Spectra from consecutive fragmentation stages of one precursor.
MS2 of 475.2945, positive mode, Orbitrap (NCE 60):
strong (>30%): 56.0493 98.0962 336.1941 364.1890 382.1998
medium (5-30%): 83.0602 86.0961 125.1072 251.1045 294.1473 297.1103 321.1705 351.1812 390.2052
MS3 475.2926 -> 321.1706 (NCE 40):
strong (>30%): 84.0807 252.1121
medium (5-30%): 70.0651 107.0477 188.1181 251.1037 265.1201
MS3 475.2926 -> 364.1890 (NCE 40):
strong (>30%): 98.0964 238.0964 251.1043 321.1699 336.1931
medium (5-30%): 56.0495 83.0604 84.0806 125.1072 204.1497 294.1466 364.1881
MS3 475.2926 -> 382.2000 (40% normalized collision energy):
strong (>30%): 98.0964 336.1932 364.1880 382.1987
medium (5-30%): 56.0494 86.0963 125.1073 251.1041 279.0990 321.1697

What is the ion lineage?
C26H35N8O+ -(C7H13N)-> C19H22N7O+
1. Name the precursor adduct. [M+H]+
2. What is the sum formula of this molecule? C26H34N8O
3. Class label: Piperazines
4. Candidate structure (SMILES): CC(C)N1CCN(c2ccc(Nc3ncc4cc5n(c4n3)C3(CCCCC3)CNC5=O)nc2)CC1
5. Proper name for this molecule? Lerociclib
